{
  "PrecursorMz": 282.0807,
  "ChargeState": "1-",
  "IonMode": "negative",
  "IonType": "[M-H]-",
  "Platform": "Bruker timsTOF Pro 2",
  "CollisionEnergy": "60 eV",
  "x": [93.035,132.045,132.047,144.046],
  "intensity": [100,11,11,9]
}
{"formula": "C13H17NO4S", "fragments": "144.046 C9H6NO-, 132.047 C5H10NOS-, 132.045 C8H6NO-, 93.035 C6H5O-", "smiles": "COc1ccccc1C(=O)NC(CCSC)C(=O)O"}
